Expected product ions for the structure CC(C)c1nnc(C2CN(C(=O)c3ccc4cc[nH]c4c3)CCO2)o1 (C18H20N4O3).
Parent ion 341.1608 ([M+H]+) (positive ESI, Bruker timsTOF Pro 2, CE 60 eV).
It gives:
mz,intensity,formula
89.039,11,
116.050,100,C8H6N+
144.045,32,C9H6NO+
Ion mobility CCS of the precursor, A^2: 183.3
